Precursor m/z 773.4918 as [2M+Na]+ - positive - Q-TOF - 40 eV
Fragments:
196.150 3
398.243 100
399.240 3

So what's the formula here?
C21H33N3O3
Parent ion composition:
C42H66N6NaO6+
